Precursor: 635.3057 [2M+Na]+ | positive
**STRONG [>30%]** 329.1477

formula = C16H22N2O4
instrument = Bruker timsTOF Pro 2
collision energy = stepped 20/40/60 eV
ccs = 236.2
